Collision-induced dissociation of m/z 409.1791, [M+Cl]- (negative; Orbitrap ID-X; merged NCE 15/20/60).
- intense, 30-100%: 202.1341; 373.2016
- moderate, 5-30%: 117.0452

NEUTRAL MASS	374.2107
FORMULA	C23H26N4O
FRAGMENTS	373.2016 C23H25N4O-; 202.1341 C12H16N3-; 117.0452 C7H5N2-
CLASS	Organoheterocyclic compounds > Indoles and derivatives
GROUPS	amide, benzene ring, indole, imidazole
SMILES	CC(C)CC(NC(=O)Cc1cn(C)c2ccccc12)c1nc2ccccc2[nH]1
